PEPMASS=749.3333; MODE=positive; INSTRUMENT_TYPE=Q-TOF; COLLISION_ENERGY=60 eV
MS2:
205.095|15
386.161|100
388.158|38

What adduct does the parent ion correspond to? [2M+Na]+. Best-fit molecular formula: C19H26ClN3O2. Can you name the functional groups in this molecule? amide, urea, benzene ring, piperidine, aryl chloride. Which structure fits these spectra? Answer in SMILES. CC(=O)N1CCC(CNC(=O)N2CC(Cc3ccccc3Cl)C2)CC1.
